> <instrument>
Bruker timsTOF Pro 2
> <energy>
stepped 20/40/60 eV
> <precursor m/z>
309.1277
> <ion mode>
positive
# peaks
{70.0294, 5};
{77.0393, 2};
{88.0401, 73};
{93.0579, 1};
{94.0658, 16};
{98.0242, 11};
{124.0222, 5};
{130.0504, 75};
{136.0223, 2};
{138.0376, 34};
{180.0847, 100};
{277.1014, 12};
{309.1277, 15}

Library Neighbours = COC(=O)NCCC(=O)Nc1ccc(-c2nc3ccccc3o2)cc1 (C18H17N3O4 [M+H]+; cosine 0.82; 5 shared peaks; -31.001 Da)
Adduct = [M+H]+
Neutral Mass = 308.1195
Candidate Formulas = C15H20N2O3S (+3.1 ppm), C10H21ClN6OS (+5.9 ppm), C12H18F2N2O5 (+6.6 ppm); 42 CHNOPSFCl formulas within 10 ppm
Formula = C15H20N2O3S
Groups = amide, methoxy, carbamate, thioether, benzene ring
Smiles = COC(=O)NCCC(=O)N1CCC(C)Sc2ccccc21
